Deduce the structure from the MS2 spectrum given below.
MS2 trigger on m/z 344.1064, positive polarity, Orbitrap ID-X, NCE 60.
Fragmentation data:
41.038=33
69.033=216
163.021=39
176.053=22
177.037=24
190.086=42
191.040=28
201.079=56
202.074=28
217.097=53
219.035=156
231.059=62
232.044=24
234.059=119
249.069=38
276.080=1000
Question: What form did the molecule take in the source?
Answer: [M+H]+
Question: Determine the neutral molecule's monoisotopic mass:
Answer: 343.0991
Question: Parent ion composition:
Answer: C17H18N3O3S+
Question: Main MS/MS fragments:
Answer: 276.080 C13H14N3O2S+; 231.059 C12H11N2OS+; 69.033 C4H5O+; 41.038 C3H5+
Question: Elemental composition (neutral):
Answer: C17H17N3O3S
Question: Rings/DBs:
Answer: 11
Question: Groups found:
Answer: amide, lactam, benzene ring, thiazole
Question: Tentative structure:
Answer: Cc1sc(NC(=O)C2CC2)nc1-c1ccc2c(c1)N(C)C(=O)CO2
